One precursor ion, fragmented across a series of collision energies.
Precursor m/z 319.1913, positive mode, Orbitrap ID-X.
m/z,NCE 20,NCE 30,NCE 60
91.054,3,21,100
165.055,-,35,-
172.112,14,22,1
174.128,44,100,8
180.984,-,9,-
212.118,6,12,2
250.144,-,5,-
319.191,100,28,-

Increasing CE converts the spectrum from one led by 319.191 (C20H23N4+) to one led by 91.054 (C7H7+).
Which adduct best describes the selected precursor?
[M+H]+
Product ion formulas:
212.118 C13H14N3+, 174.128 C12H16N+, 172.112 C12H14N+, 91.054 C7H7+
Determine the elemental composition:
C20H22N4
Deduced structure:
c1ccc(CN2CCC(Nc3ncnc4ccccc34)CC2)cc1
